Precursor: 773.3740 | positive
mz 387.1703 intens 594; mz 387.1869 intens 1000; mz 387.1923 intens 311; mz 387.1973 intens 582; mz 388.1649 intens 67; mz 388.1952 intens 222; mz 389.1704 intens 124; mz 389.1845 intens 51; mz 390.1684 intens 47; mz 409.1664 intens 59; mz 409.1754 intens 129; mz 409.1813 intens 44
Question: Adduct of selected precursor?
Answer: [2M+H]+
Question: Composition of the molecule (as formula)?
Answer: C21H26N2O5
Question: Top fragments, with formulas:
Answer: 387.1923 C21H27N2O5+
Question: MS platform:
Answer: Bruker timsTOF Pro 2
Question: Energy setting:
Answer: 20 eV
Question: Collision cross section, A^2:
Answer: 277.6
